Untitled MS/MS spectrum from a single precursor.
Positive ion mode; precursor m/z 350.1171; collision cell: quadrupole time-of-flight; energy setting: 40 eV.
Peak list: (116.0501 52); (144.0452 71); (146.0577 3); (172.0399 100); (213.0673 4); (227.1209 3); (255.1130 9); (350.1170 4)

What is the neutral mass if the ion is [M+H]+? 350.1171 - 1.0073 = 349.1098 Da.
Elemental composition C16H19N3O4S (+0.6 ppm, RDBE 9), picked from 83 formulas within 10 ppm.
The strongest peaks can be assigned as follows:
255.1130 C15H15N2O2+, loss of CH5NO2S
213.0673 C12H9N2O2+, loss of C4H11NO2S
172.0399 C10H6NO2+, loss of C6H14N2O2S
144.0452 C9H6NO+, loss of C7H14N2O3S
116.0501 C8H6N+, loss of C8H14N2O4S
Result: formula C16H19N3O4S, SMILES CS(=O)(=O)NC1CCCN(C(=O)c2cc(O)nc3ccccc23)C1
